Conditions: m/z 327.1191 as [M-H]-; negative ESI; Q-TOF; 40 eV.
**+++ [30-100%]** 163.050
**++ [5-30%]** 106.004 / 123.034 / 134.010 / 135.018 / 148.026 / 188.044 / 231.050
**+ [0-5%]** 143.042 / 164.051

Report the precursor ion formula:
C13H14F3N6O-
Which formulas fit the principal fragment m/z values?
188.044 C7H5F3N3-; 163.050 C6H6F3N2-; 135.018 C4H2F3N2-; 106.004 C4N3O-
Based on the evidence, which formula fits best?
C13H15F3N6O
Unsaturation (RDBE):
8
In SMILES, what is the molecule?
CCn1cc(C(=O)Nc2nnc(C)n2C2CC2)c(C(F)(F)F)n1
